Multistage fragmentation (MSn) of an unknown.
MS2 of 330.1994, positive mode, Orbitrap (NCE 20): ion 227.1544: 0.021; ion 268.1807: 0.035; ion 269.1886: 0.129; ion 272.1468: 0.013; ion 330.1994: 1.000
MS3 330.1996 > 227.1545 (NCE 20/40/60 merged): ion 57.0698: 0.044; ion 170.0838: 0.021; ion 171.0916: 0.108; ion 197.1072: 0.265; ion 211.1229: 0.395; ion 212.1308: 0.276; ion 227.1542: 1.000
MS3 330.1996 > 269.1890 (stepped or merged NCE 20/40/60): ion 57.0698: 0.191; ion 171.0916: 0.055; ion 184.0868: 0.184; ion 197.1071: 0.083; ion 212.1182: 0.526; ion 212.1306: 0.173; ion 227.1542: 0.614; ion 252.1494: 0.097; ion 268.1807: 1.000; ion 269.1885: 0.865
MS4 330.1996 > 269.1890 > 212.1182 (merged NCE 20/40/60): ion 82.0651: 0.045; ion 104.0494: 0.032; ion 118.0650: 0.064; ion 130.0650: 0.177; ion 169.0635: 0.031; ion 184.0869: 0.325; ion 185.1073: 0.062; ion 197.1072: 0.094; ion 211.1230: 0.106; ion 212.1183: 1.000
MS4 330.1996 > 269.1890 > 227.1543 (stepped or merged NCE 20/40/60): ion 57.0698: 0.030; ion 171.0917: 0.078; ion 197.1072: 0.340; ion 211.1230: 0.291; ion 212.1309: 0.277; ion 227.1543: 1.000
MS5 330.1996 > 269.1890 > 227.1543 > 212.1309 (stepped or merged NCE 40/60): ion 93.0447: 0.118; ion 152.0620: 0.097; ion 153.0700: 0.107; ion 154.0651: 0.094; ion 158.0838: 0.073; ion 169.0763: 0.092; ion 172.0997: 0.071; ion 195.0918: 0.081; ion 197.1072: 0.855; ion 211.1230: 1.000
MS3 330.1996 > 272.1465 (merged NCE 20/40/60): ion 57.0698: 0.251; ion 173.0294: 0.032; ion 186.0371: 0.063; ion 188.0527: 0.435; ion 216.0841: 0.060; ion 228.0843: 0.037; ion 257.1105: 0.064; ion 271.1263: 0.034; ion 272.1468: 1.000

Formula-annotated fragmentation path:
C19H28N3S+ -(C4H9NS)-> C15H19N2+
C19H28N3S+ -(C2H5S)-> C17H23N3+ -(C4H9)-> C13H14N3+
C19H28N3S+ -(C2H5S)-> C17H23N3+ -(C2H4N)-> C15H19N2+ -(CH3)-> C14H16N2+
C19H28N3S+ -(C2H6N2)-> C17H22NS+
Adduct: [M+H]+
Formula: C19H27N3S
Smiles: CCSC1=NC2(CCNCC2)N=C1c1ccc(C(C)(C)C)cc1
